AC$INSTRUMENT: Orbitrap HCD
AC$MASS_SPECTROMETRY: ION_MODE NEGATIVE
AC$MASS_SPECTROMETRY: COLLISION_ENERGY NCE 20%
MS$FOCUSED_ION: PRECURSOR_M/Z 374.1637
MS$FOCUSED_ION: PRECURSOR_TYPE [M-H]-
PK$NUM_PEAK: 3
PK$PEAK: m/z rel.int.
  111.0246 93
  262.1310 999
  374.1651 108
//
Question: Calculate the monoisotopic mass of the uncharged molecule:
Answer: 375.1707
Question: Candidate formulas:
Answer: C17H30Cl2F3N (+0.6 ppm), C18H22FN5O3 (+0.8 ppm), C15H31F2NO3S2 (-1.0 ppm), C16H24F3N5S (+1.4 ppm), C21H21N5O2 (+3.9 ppm); 34 CHNOPSFCl formulas within 5 ppm
Question: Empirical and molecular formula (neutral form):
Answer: C18H22FN5O3
Question: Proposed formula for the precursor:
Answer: C18H21FN5O3-
Question: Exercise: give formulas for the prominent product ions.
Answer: 262.1310 C12H16N5O2-; 111.0246 C6H4FO-
Question: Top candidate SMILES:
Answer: CC(C)(C)n1ncc2c(=O)[nH]c(NCC(O)COc3ccc(F)cc3)nc21
